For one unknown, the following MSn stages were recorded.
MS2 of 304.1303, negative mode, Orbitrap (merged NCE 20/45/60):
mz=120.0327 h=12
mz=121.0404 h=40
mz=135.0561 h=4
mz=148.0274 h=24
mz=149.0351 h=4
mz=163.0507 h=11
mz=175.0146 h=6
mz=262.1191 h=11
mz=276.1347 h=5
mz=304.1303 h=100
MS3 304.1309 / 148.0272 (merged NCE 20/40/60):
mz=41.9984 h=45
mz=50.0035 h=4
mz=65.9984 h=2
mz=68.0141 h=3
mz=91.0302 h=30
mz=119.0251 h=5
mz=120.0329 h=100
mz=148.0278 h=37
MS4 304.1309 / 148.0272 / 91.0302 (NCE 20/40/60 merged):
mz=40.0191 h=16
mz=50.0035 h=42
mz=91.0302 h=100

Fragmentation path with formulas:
C15H18N3O4-, minus C8H14NO2 gives C7H4N2O2-, minus C2HO2 gives C5H3N2-
Determine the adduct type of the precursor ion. [M-H]-. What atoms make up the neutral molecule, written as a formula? C15H19N3O4. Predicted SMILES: NC(C(=O)Nc1ccc2c(c1)OCC(=O)N2)C1CCOCC1.
